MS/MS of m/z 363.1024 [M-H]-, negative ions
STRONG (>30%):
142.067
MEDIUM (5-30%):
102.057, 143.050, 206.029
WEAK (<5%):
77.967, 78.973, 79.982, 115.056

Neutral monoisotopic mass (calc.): 364.1093. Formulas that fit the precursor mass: C23H18F2S (-0.1 ppm), C17H20N2O5S (+1.1 ppm), C10H26ClN4O4PS (-1.1 ppm), C16H22ClFO6 (+2.1 ppm), C13H26ClFO6S (-7.1 ppm); 122 CHNOPSFCl formulas within 10 ppm. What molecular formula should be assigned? C17H20N2O5S. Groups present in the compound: carboxylic acid, amide, sulfonamide, benzene ring. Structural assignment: CC(C)(NC(=O)CCNS(=O)(=O)c1ccc2ccccc2c1)C(=O)O. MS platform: Bruker timsTOF Pro 2. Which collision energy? 60 eV. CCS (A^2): 183.5.
